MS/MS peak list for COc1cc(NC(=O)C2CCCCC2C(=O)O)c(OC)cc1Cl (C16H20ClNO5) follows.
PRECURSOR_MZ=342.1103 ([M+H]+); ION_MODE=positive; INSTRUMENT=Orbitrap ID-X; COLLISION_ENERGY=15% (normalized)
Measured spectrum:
high (>30%): 188.0473 [C8H11ClNO2+] | mid (5-30%): 155.0702 [C8H11O3+],324.1001 [C16H19ClNO4+] | low (<5%): 109.0648 [C7H9O+],127.0753 [C7H11O2+],342.1103 [C16H21ClNO5+]
